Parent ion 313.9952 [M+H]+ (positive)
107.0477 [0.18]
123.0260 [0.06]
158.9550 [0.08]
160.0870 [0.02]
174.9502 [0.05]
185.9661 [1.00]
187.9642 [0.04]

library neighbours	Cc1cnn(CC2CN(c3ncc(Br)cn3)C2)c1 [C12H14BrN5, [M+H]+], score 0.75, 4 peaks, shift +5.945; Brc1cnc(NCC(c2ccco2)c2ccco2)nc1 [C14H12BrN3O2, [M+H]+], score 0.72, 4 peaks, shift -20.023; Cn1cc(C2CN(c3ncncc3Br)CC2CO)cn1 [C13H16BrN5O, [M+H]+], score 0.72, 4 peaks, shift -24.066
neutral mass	312.9884
formula	C11H12BrN3OS
precursor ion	C11H13BrN3OS+
smiles	c1nc(NCCC(O)c2ccsc2)ncc1Br
instrument	Orbitrap ID-X
collision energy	60% (normalized)
